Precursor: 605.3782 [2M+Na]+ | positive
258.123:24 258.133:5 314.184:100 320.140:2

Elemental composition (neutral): C16H25N3O2
Q: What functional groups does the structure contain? amide, alcohol, pyrazole
SMILES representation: Cc1nn(C(C)(C)C)c(C)c1C(=O)NC1C=CC(CO)C1
Instrument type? Bruker timsTOF Pro 2
Collision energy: 60 eV
CCS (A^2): 250.4
